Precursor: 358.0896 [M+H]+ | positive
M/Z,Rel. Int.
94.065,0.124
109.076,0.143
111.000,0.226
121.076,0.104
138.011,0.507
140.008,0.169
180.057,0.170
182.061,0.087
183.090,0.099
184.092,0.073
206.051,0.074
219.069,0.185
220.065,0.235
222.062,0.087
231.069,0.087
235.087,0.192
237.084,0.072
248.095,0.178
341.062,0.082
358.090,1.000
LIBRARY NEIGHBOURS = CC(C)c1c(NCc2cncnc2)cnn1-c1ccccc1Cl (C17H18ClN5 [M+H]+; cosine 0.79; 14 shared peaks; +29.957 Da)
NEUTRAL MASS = 357.0815
FORMULA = C17H16ClN5S
RDBE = 12
SMILES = CC(C)c1c(NCc2nc(C#N)cs2)cnn1-c1ccccc1Cl
INSTRUMENT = Bruker timsTOF Pro 2
COLLISION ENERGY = 20/40/60 eV combined
CCS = 182.6
